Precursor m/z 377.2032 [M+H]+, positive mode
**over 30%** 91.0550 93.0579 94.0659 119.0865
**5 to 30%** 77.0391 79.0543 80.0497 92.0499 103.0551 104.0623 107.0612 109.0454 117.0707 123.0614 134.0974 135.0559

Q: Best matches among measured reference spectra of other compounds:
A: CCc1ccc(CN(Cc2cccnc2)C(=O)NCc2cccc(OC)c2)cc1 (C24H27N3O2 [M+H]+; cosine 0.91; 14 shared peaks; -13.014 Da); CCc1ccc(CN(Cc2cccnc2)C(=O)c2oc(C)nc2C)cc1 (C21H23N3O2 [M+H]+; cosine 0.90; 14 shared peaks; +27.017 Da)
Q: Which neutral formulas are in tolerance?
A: C24H25FN2O (+2.2 ppm), C11H30ClFN8OS (+6.2 ppm), C23H33ClS (-8.6 ppm); 60 CHNOPSFCl formulas within 10 ppm
Q: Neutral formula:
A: C24H25FN2O
Q: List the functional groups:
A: amide; benzene ring; pyridine; aryl fluoride
Q: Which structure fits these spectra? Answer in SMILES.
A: CCc1ccc(CN(Cc2cccnc2)C(=O)CCc2ccccc2F)cc1
Q: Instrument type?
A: Bruker timsTOF Pro 2
Q: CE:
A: 60 eV
Q: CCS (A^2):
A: 185.4
